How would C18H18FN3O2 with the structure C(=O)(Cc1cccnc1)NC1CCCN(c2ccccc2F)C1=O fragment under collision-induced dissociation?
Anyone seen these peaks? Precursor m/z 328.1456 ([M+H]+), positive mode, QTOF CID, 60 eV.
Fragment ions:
65.0389 8
70.0652 18
92.0496 59
95.0292 10
102.0340 4
109.0457 4
120.0447 64
122.0405 74
124.0560 8
136.0560 5
144.0813 3
148.0567 6
149.0638 6
162.0719 9
164.0878 100
191.0987 7
192.0833 3
CCS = 176.5
